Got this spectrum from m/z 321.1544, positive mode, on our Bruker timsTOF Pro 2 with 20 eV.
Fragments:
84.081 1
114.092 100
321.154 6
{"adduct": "[M+H]+", "precursor_ion": "C13H20F3N4O2+", "fragments": "114.092 C6H12NO+", "formula": "C13H19F3N4O2", "rdbe": "5", "smiles": "n1c(NC(=O)CC2COCCN2CC)ccn1CC(F)(F)F"}
